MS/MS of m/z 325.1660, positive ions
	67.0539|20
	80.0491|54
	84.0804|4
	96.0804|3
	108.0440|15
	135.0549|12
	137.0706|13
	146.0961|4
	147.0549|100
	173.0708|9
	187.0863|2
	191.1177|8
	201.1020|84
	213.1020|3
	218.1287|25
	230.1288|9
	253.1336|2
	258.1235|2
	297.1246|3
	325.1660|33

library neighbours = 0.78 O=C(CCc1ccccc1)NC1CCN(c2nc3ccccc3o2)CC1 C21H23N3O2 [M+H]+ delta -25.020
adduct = [M+H]+
candidate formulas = C18H20N4O2 (+0.3 ppm), C10H22ClFN8O (-0.6 ppm), C13H21ClN8 (+2.9 ppm); 17 CHNOPSFCl formulas within 5 ppm
formula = C18H20N4O2
precursor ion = C18H21N4O2+
fragments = 218.1287 C12H16N3O+; 201.1020 C12H13N2O+; 147.0549 C8H7N2O+; 80.0491 C5H6N+; 67.0539 C5H7+
rdbe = 11
groups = amide; benzene ring; pyrrolidine
smiles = O=C(Cn1cccc1)NCC1CCCN1c1nc2ccccc2o1
instrument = Orbitrap ID-X
collision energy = NCE 45%
